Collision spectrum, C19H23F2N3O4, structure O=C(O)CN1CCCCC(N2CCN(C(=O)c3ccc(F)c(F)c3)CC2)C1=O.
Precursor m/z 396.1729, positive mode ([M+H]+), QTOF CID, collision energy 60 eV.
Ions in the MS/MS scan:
productMz=210.0730, I=8, label=C11H10F2NO+; productMz=142.0866, I=11, label=C7H12NO2+; productMz=141.0158, I=100, label=C7H3F2O+; productMz=113.0202, I=31, label=C6H3F2+; productMz=100.1124, I=6, label=C6H14N+; productMz=98.0969, I=18, label=C6H12N+; productMz=97.0766, I=8, label=C5H9N2+; productMz=96.0813, I=7, label=C6H10N+
